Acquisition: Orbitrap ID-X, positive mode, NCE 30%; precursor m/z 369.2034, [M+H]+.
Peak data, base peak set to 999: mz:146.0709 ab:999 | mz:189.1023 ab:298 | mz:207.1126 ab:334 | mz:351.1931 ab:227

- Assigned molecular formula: C19H24N6O2
- Best-matching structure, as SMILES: O=C(NCc1nnc2ccc(C)cn12)c1c2c(nn1CC)C(C)OC(C)C2
